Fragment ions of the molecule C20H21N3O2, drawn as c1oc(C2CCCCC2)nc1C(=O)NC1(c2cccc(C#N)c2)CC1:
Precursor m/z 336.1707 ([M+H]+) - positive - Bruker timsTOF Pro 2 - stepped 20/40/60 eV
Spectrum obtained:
83.086 | 4 C6H11+
95.086 | 8
96.009 | 10 C4H2NO2+
115.055 | 5 C9H7+
140.050 | 2 C10H6N+
142.066 | 3 C10H8N+
150.092 | 11 C9H12NO+
178.087 | 100 C10H12NO2+
196.097 | 11
336.171 | 19 C20H22N3O2+
